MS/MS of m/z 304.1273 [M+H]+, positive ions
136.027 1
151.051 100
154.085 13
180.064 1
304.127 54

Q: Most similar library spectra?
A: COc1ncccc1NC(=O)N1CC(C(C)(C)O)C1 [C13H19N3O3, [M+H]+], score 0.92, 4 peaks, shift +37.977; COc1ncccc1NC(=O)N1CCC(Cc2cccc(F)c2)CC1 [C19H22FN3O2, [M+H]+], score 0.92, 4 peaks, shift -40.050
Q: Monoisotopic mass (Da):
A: 303.1195
Q: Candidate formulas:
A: C13H16F3N3O2 (+1.9 ppm), C13H19F2N3OS (-5.5 ppm), C10H17N5O6 (+7.1 ppm), C15H23ClFNS (-7.8 ppm); 33 CHNOPSFCl formulas within 10 ppm
Q: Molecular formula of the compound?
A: C13H16F3N3O2
Q: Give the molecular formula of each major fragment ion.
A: 154.085 C6H11F3N+, 151.051 C7H7N2O2+
Q: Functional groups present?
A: methoxy, urea, pyridine, piperidine, trifluoromethyl
Q: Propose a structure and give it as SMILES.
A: COc1ncccc1NC(=O)N1CCCC(C(F)(F)F)C1
Q: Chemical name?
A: N-(2-methoxypyridin-3-yl)-3-(trifluoromethyl)piperidine-1-carboxamide
Q: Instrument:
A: Bruker timsTOF Pro 2
Q: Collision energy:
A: 20 eV
Q: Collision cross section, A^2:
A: 165.2
